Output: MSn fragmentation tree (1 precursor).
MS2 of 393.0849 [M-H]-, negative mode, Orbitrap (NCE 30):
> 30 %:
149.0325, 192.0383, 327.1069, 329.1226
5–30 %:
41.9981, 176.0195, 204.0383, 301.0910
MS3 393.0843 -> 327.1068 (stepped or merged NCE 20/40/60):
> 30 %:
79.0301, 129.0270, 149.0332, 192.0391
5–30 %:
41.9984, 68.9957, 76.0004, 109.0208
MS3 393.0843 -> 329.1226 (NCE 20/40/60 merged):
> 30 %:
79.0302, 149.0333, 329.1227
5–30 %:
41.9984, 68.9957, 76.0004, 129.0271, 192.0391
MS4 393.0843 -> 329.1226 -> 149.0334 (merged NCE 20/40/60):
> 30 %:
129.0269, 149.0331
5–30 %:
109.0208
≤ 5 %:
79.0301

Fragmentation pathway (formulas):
C14H16F3N4O4S- -(H2O2S)-> C14H14F3N4O2-
C14H16F3N4O4S- -(O2S)-> C14H16F3N4O2- -(C9H12N2O2)-> C5H4F3N2-
Question: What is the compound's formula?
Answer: C14H17F3N4O4S
Question: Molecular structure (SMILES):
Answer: CNC(=O)C1CCS(=O)(=O)C12CN(C(=O)c1n[nH]c(C(F)(F)F)c1C)C2
